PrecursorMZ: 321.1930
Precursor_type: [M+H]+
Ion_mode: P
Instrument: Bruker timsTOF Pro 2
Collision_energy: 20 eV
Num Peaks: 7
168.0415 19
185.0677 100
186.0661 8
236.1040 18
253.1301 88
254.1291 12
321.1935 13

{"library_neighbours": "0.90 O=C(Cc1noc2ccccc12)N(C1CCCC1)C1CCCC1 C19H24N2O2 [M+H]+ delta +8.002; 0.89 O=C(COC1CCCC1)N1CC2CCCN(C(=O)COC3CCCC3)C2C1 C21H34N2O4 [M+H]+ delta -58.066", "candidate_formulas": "C16H24N4O3 (+2.8 ppm), C14H21FN8 (-5.0 ppm), C16H24F4N2 (-5.7 ppm), C10H25N8O2P (+6.0 ppm), C13H28N4O3S (-7.8 ppm); 19 CHNOPSFCl formulas within 10 ppm", "formula": "C16H24N4O3", "smiles": "Cn1nc(C(=O)NC2(C)CCC2)c(O)c1C(=O)NC1(C)CCC1"}
